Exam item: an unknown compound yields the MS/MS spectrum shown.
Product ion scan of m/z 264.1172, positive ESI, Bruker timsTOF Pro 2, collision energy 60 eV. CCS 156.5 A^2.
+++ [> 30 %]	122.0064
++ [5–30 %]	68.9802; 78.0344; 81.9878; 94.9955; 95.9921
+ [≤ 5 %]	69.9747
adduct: [M+H]+
formula: C13H17N3OS
smiles: CCC(=O)N1CCC(NCc2cc(C#N)cs2)C1
